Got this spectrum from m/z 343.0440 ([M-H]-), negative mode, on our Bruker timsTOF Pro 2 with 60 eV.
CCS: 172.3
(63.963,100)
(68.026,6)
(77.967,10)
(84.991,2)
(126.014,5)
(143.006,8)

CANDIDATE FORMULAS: C13H14ClFN4O2S (+0.8 ppm), C11H10F2N6O3S (+2.8 ppm), C12H15F3O6S (-8.3 ppm), C9H9F5N6OS (+9.9 ppm); 128 CHNOPSFCl formulas within 10 ppm
FORMULA: C13H14ClFN4O2S
FRAGMENTS: 143.006 C7H5ClF-; 77.967 NO2S-; 68.026 C2H2N3-; 63.963 O2S-
SMILES: O=S(=O)(Cc1cc(Cl)ccc1F)NC1CCCn2ncnc21
